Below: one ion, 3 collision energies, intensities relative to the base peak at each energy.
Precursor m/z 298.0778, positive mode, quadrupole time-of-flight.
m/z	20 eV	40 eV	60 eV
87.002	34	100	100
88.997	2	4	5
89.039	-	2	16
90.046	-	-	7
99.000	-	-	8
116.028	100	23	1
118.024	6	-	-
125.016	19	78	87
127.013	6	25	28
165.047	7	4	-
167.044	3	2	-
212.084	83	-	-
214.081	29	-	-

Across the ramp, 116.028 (C3H6N3S+) is the base peak at the low end and 87.002 (C2H3N2S+) at the high end.
adduct: [M+H]+
fragments: 212.084 C11H15ClNO+, 125.016 C7H6Cl+, 116.028 C3H6N3S+, 89.039 C7H5+, 87.002 C2H3N2S+
formula: C13H16ClN3OS
smiles: CC(CO)(Cc1ccc(Cl)cc1)NCc1nncs1
